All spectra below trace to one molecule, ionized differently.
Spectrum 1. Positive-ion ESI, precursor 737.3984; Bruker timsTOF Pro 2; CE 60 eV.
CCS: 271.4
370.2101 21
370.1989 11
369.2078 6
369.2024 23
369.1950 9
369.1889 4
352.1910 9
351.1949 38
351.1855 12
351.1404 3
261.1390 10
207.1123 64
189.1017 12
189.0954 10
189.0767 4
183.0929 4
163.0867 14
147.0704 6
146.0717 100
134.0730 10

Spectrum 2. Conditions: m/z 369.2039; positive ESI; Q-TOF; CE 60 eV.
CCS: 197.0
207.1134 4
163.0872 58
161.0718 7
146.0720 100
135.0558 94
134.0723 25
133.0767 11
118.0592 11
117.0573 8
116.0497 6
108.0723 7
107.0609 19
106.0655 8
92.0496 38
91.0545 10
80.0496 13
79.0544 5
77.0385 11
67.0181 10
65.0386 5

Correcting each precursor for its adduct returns 368.1956 from 737.3984 as [2M+H]+; 368.1966 from 369.2039 as [M+H]+.
FORMULA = C19H24N6O2
FRAGMENTS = from the [2M+H]+ precursor, 369.2024 C19H25N6O2+; 207.1123 C11H15N2O2+; 189.1017 C11H13N2O+; 163.0867 C9H11N2O+; 146.0717 C8H8N3+
SMILES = CCn1nc2c(c1C(=O)NCc1nnc3ccc(C)cn13)CC(C)OC2C
